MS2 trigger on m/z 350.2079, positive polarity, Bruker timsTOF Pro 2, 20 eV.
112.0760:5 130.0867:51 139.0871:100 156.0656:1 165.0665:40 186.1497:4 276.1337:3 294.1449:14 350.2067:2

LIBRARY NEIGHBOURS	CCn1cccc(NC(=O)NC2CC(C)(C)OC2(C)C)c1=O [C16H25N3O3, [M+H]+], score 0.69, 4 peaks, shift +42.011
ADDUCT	[M+H]+
FORMULA	C18H27N3O4
SMILES	CCn1cccc(NC(=O)NC2CCCC2C(=O)OC(C)(C)C)c1=O
